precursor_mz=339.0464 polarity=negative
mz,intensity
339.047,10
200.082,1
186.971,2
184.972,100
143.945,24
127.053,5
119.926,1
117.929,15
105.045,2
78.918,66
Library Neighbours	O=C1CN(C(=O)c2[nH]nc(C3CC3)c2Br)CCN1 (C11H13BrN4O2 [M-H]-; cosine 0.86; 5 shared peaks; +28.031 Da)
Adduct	[M-H]-
Formula	C13H17BrN4O2
Smiles	O=C(c1[nH]nc(C2CC2)c1Br)N1CCOC2CNCC21
Name	5-[(4aR,7aS)-octahydropyrrolo[3,4-b][1,4]oxazine-4-carbonyl]-4-bromo-3-cyclopropyl-1H-pyrazole
Instrument	Bruker timsTOF Pro 2
Collision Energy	40 eV
Ccs	184.9
